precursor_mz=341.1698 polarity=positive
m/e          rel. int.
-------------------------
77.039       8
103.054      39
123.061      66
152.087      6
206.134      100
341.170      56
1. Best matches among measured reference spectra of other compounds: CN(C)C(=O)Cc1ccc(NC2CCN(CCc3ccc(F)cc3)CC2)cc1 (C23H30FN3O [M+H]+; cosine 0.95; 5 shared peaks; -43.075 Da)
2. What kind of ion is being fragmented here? [M+H]+
3. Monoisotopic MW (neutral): 340.1621
4. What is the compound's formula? C17H25FN2O2S
5. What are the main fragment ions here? 206.134 C13H17FN+, 123.061 C8H8F+, 103.054 C8H7+
6. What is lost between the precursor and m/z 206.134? C4H9NO2S
7. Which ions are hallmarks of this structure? 77.039 = phenyl
8. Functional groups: sulfone, tertiary amine, benzene ring, piperidine, aryl fluoride
9. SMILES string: O=S1(=O)CCN(C2CCN(CCc3ccccc3F)CC2)CC1
10. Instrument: Bruker timsTOF Pro 2
11. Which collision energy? stepped 20/40/60 eV
12. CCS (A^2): 175.4
